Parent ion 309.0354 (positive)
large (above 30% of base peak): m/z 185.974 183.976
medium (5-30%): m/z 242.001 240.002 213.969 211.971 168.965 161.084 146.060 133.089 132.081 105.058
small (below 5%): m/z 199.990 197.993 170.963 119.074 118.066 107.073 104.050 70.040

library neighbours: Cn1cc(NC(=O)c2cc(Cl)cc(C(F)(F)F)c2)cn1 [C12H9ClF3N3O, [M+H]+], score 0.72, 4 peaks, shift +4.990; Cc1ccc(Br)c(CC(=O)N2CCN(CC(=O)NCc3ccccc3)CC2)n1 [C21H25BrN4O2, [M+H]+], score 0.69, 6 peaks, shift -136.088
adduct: [M+H]+
formula: C12H13BrN4O
fragments: 211.971 C8H7BrNO+, 183.976 C7H7BrN+, 133.089 C9H11N+
rdbe: 8
groups: amide; benzene ring; aryl bromide
smiles: Cc1cc(NC(=O)CCn2cncn2)ccc1Br
name: N-(4-bromo-3-methylphenyl)-3-(1H-1,2,4-triazol-1-yl)propanamide
instrument: Bruker timsTOF Pro 2
collision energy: 40 eV
ccs: 170.7
